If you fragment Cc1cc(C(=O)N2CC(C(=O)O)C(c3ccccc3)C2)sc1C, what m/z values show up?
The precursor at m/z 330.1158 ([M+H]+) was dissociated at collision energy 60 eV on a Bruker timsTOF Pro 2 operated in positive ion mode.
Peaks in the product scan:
strong (>30%): 139.022
medium (5-30%): 67.054 77.039 111.027 141.019
weak (<5%): 78.046 127.054 128.063 129.070
